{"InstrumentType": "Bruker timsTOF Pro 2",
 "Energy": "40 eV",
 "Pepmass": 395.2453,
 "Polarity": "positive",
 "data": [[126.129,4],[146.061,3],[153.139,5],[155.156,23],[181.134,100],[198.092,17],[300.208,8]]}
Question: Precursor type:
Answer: [M+H]+
Question: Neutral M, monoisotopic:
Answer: 394.2369
Question: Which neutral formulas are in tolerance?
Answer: C17H32F2N4O4 (-2.9 ppm), C23H30N4O2 (+2.9 ppm), C18H31ClN8 (+5.1 ppm), C12H30N10O5 (-5.2 ppm); 46 CHNOPSFCl formulas within 10 ppm
Question: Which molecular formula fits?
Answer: C23H30N4O2
Question: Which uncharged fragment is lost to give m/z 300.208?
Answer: C5H5NO
Question: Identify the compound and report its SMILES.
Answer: CN1CCCC2(CCN(C(=O)NCc3ccc(Cn4ccccc4=O)cc3)C2)C1
